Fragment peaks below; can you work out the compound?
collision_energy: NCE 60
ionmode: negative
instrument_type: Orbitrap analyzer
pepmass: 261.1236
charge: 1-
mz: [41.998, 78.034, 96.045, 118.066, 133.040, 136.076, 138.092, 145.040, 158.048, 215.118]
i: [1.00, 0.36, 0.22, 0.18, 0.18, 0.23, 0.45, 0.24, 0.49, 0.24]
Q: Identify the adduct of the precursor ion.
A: [M-H]-
Q: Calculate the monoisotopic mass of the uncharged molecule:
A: 262.1317
Q: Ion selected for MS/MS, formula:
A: C14H17N2O3-
Q: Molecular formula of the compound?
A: C14H18N2O3
Q: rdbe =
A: 7
Q: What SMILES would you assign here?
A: O=C(O)CCC1CCCN(C(=O)c2cccnc2)C1
